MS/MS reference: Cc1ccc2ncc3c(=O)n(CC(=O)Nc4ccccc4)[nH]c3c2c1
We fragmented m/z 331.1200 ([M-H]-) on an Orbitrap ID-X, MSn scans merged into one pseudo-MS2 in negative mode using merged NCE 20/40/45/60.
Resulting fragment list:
strong (>30%): 331.1194 [C19H15N4O2-] 210.0668 [C12H8N3O-] 92.0503 [C6H6N-]
medium (5-30%): 238.0618 [C13H8N3O2-] 209.0593 [C12H7N3O-] 41.9983 [CNO-]
weak (<5%): 195.0437 [C11H5N3O-] 182.0722 [C11H8N3-] 147.0559
